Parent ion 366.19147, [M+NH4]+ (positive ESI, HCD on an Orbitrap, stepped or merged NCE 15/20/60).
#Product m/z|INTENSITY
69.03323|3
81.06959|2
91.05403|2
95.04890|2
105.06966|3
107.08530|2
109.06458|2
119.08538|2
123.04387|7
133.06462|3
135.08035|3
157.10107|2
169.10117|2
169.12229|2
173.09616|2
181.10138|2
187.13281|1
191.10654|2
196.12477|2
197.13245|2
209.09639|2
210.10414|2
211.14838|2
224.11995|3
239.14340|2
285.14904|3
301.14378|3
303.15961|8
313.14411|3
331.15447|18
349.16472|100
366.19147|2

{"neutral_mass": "348.1573", "formula": "C19H24O6", "fragments": "349.16472 C19H25O6+; 331.15447 C19H23O5+; 303.15961 C18H23O4+; 301.14378 C18H21O4+; 123.04387 C7H7O2+; 69.03323 C4H5O+", "neutral_losses": "H3N (ammonia from the adduct) to 349.16472", "groups": "lactone; ketone; alcohol", "smiles": "CC1=CC(=O)C(O)C2(C)C1CC(=O)C1(C)C3C(=O)OC(C3C)C(O)C12", "name": "Eurycomalactone", "main_family": "Simaroubaceae"}
